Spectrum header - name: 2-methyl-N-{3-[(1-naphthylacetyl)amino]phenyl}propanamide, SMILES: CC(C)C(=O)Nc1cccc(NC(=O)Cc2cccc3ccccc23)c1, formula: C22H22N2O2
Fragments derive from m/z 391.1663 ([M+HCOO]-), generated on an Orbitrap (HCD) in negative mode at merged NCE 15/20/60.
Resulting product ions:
mass|I(rel)|Ion
44.9977|13|
107.0608|3|C6H7N2-
133.0401|10|C7H5N2O-
141.0702|61|C11H9-
167.0494|2|C12H7O-
177.1025|8|C10H13N2O-
203.0817|41|C11H11N2O2-
345.1597|100|C22H21N2O2-
